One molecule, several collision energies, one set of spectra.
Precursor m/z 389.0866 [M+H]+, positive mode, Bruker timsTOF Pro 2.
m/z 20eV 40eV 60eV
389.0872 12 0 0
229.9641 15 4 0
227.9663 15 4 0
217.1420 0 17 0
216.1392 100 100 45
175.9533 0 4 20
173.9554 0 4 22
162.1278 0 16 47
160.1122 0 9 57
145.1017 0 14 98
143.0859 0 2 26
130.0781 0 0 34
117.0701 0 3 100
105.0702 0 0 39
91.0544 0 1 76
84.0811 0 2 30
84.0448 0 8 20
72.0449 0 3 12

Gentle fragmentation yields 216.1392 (C14H18NO+) as the main ion, while stronger fragmentation makes 117.0701 (C9H9+) the main ion.
Formula: C19H21BrN2O2
Smiles: CC1(c2ccccc2)CCN(C(=O)CCn2cc(Br)ccc2=O)C1
Name: 5-bromo-1-[3-(3-methyl-3-phenylpyrrolidin-1-yl)-3-oxopropyl]-1,2-dihydropyridin-2-one
